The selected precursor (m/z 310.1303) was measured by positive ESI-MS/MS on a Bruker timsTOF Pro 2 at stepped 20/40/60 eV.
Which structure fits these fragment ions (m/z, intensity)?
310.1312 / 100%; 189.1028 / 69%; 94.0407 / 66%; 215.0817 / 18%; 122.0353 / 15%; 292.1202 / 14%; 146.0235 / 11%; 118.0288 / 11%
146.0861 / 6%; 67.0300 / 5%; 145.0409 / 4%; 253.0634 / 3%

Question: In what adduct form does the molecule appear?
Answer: [M+H]+
Question: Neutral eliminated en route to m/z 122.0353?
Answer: C11H12N2O
Question: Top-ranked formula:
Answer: C16H15N5O2
Question: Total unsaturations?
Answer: 12
Question: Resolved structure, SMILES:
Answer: Cc1nc(-c2cccc(NC(=O)c3nccnc3N)c2)oc1C
Question: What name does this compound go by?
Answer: 3-amino-N-[3-(4,5-dimethyl-1,3-oxazol-2-yl)phenyl]pyrazine-2-carboxamide
